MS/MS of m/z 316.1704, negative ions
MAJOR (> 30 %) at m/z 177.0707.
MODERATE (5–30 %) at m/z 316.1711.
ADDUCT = [M-H]-
NEUTRAL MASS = 317.1773
FORMULA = C14H27N3O3S
SMILES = CC1CCC(CNC(=O)N2CCC(CS(N)(=O)=O)CC2)C1
INSTRUMENT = Bruker timsTOF Pro 2
COLLISION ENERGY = 20 eV
CCS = 186.2
